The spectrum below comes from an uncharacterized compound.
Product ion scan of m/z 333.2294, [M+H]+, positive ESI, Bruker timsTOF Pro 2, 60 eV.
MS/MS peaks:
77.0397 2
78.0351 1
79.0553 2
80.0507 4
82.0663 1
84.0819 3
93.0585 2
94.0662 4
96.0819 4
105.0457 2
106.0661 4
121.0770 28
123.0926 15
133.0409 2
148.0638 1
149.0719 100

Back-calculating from [M+H]+, 333.2294 - 1.0073 yields a neutral mass of 332.2221 Da.
14 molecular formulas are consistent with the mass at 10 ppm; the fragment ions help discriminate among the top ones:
C11H28N10S +0.6 ppm, 40%
C18H28N4O2 +2.7 ppm, 100%
C13H29ClN8 +5.3 ppm, 78%
C11H25FN10O +7.3 ppm, 41%
C23H28N2 -9.4 ppm, 41%
Formula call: C18H28N4O2 | +2.7 ppm | RDBE 7
Observed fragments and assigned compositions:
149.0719 C8H9N2O+, loss of C10H20N2O
123.0926 C7H11N2+, loss of C11H18N2O2
121.0770 C7H9N2+, loss of C11H20N2O2
106.0661 C7H8N+, loss of C11H21N3O2
96.0819 C6H10N+, loss of C12H19N3O2
94.0662 C6H8N+, loss of C12H21N3O2
80.0507 C5H6N+, loss of C13H23N3O2
Result: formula C18H28N4O2, SMILES c1cc(NC(=O)NC2CCN(C(=O)CC(C)C)CC2)c(C)nc1C
